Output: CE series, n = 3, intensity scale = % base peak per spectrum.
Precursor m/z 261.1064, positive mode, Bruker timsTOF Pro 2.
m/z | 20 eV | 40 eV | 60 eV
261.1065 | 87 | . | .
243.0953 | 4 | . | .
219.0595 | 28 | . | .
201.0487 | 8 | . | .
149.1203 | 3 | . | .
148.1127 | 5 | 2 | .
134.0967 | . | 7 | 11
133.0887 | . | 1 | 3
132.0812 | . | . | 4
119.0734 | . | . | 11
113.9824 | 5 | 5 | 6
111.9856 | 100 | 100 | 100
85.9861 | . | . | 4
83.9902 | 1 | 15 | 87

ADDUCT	[M+H]+
FRAGMENTS	219.0595 C11H11N2OS+; 134.0967 C9H12N+; 111.9856 C4H2NOS+; 83.9902 C3H2NS+
FORMULA	C14H16N2OS
SMILES	CC(C)c1ccc(N(C)C(=O)c2cscn2)cc1
NAME	N-methyl-N-[4-(propan-2-yl)phenyl]-1,3-thiazole-4-carboxamide
